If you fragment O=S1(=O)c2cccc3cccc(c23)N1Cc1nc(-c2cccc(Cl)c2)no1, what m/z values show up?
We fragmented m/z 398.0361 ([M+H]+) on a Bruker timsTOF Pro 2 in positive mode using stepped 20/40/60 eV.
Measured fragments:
398.0374 (5) 218.0277 (100) 173.0299 (12) 172.0222 (5) 154.0661 (32) 127.0550 (50)
CCS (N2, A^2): 187.2
